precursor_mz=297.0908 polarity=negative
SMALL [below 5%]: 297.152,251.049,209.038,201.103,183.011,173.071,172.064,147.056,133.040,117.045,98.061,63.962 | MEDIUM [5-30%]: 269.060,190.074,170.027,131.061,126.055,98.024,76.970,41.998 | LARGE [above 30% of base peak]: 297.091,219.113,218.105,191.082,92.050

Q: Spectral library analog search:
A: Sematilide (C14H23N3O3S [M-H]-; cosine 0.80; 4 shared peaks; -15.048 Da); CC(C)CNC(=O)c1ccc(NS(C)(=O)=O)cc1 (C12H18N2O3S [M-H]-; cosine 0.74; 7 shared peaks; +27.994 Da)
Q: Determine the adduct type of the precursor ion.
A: [M-H]-
Q: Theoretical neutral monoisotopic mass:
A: 298.0987
Q: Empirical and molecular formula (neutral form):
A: C13H18N2O4S
Q: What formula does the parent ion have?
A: C13H17N2O4S-
Q: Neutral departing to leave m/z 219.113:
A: CH2O2S
Q: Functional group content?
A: amide; alcohol; aniline nitrogen; sulfonamide; benzene ring
Q: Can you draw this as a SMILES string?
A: CS(=O)(=O)Nc1ccc(C(=O)NCC2(O)CCC2)cc1
Q: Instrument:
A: Orbitrap ID-X
Q: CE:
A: NCE 45
